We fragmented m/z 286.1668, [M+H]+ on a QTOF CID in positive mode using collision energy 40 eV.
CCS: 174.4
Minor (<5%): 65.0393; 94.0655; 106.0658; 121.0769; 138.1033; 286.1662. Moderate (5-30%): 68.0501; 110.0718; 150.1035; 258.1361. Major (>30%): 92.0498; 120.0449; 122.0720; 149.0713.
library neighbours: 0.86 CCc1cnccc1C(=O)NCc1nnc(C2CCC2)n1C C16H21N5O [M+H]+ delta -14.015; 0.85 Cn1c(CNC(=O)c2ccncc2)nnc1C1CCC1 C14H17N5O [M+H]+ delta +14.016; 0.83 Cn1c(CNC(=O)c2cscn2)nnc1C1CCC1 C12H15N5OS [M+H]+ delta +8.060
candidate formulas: C7H21ClFN9 (+1.0 ppm), C15H19N5O (+2.0 ppm), C14H23NO5 (+6.7 ppm), C10H25FN3O3P (-7.8 ppm), C11H25ClFN3O2 (-8.4 ppm); 15 CHNOPSFCl formulas within 10 ppm
formula: C15H19N5O
precursor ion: C15H20N5O+
smiles: Cc1cncc(C(=O)NCc2nnc(C3CCC3)n2C)c1
